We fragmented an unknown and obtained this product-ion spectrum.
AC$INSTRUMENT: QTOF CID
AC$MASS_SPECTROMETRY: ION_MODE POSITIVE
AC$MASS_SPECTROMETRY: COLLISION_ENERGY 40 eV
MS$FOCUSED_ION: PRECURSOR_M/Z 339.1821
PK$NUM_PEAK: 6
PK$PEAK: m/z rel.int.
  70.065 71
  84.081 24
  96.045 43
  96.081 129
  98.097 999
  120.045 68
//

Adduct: [M+H]+
Diagnostic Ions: 84.081 = tetrahydropyridinium (piperidine type)
Formula: C19H22N4O2
Groups: amide, tertiary amine, benzene ring, pyridine, piperidine
Smiles: CN1CCCCC1C(=O)Nc1cccc(C(=O)Nc2ccccn2)c1
